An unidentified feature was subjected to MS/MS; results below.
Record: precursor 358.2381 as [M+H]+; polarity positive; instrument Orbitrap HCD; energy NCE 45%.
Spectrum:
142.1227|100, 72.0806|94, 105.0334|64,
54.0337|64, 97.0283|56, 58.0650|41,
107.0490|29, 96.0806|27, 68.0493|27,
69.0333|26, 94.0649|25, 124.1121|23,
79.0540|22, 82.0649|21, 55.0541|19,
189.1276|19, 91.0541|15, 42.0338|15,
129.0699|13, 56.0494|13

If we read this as [M+H]+, the neutral should be 358.2381 - 1.0073 = 357.2308 Da.
Candidates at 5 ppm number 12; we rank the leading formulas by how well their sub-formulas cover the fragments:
C22H31NO3 +1.2 ppm, 100%
C16H32N5O2P +4.1 ppm, 98%
C15H31N7OS -0.7 ppm, 90%
The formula C22H31NO3 best accounts for the observed fragments, at +1.2 ppm and RDBE 8.
How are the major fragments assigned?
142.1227 C8H16NO+, loss of C14H16O2
107.0490 C7H7O+, loss of C15H25NO2
105.0334 C7H5O+, loss of C15H27NO2
97.0283 C5H5O2+, loss of C17H27NO
72.0806 C4H10N+, loss of C18H22O3
58.0650 C3H8N+, loss of C19H24O3
54.0337 C3H4N+, loss of C19H28O3
Which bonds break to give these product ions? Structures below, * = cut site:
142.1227 *OCC#CCN(CC)CC
107.0490 *C(*)(O)c1ccccc1
105.0334 *C(*)(O)c1ccccc1
97.0283 *CC#CCOC(*)=O
Molecule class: Benzenoids > Benzene and substituted derivatives
The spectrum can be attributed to oxybutynin, C22H31NO3, CCN(CC)CC#CCOC(=O)C(O)(c1ccccc1)C1CCCCC1.
